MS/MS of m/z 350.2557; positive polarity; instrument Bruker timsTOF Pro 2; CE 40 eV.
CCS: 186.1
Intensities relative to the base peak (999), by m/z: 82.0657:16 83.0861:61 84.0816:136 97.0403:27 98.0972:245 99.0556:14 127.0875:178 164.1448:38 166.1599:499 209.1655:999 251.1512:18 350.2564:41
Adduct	[M+H]+
Precursor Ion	C18H32N5O2+
Diagnostic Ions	84.0816 = tetrahydropyridinium (piperidine type)
Formula	C18H31N5O2
Rdbe	6
Smiles	C(=O)(NC1CCN(CC2CCCC2)CC1)N(C)Cc1nc(CC)no1
